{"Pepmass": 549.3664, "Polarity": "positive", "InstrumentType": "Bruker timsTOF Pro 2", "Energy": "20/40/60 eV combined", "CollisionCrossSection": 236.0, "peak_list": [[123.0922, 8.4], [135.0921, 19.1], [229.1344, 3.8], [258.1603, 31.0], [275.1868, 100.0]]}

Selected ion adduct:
[2M+H]+
Anyone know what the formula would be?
C15H22N4O
Key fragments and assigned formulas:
275.1868 C15H23N4O+; 258.1603 C15H20N3O+; 135.0921 C8H11N2+
Substructure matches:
amide, primary amine, pyrazole
Deduced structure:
Cn1nc(C2CC2)cc1CNC(=O)C1CC(N)C2CC12
